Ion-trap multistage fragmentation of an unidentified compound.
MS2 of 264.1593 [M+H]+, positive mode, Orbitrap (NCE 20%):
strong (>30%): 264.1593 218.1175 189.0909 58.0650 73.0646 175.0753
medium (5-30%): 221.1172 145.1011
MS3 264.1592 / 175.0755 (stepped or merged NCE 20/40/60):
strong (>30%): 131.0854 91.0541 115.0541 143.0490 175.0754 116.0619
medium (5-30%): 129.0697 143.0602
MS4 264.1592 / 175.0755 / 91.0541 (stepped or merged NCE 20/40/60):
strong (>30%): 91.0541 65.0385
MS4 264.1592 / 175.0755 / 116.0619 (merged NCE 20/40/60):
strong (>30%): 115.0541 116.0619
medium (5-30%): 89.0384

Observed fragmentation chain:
C15H22NO3+, minus C4H11NO gives C11H11O2+, minus C4H4O2 gives C7H7+
C15H22NO3+, minus C4H11NO gives C11H11O2+, minus C2H3O2 gives C9H8+
Anyone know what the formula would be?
C15H21NO3
Structure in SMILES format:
CCOC1CCNC(c2ccc(C(=O)OC)cc2)C1
